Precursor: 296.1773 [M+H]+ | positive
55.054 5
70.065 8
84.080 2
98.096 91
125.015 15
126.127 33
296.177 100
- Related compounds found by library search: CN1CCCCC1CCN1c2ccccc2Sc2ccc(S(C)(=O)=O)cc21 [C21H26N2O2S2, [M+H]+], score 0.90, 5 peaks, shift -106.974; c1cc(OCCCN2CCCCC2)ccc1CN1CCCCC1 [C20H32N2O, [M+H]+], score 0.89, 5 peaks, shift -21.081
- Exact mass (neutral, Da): 295.1703
- Write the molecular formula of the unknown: C17H26ClNO
- Main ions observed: 126.127 C8H16N+; 125.015 C7H6Cl+; 98.096 C6H12N+
- Are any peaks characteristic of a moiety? 125.015 = chlorobenzyl, 84.080 = tetrahydropyridinium (piperidine type)
- State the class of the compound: Halobenzenes
- Structural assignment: Clc1ccc(CCCOCCCN2CCCCC2)cc1
- Annotated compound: Pitolisant
- MS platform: Orbitrap ID-X
- Energy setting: NCE 20/45/60 merged
